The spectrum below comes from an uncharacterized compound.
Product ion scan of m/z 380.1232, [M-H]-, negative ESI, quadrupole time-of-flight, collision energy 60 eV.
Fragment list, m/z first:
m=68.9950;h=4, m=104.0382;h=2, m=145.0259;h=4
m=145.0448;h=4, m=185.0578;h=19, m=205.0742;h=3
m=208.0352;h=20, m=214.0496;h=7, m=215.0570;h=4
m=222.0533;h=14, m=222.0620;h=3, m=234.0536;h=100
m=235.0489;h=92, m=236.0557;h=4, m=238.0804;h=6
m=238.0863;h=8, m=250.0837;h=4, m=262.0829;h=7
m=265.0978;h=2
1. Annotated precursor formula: C18H17F3N3O3-
2. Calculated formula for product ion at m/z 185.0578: C10H8F3-
3. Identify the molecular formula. C18H18F3N3O3
4. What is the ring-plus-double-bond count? 10
5. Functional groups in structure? amide; benzene ring; pyrimidine; trifluoromethyl
6. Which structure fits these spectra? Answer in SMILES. Cn1cc(C(=O)NC(c2cccc(C(F)(F)F)c2)C2CCC2)c(=O)[nH]c1=O
7. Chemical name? N-{cyclobutyl[3-(trifluoromethyl)phenyl]methyl}-1-methyl-2,4-dioxo-1,2,3,4-tetrahydropyrimidine-5-carboxamide
